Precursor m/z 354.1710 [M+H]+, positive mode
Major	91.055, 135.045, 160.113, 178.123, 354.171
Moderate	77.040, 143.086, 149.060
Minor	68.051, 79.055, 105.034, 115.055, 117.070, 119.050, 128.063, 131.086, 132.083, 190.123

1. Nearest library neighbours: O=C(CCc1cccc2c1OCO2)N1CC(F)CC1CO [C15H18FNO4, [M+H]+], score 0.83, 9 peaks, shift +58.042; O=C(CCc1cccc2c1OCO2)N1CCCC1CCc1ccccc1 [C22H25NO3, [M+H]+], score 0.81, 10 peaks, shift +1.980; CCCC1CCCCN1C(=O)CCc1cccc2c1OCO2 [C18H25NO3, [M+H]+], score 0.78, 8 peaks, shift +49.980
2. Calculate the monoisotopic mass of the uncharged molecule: 353.1627
3. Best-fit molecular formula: C21H23NO4
4. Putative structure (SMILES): O=C(CCc1cccc2c1OCO2)N1CCC(CO)(c2ccccc2)C1
5. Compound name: 3-(1,3-dioxaindan-4-yl)-1-[3-(hydroxymethyl)-3-phenylpyrrolidin-1-yl]propan-1-one
6. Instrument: Bruker timsTOF Pro 2
7. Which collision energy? 20/40/60 eV combined
8. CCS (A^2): 184.0
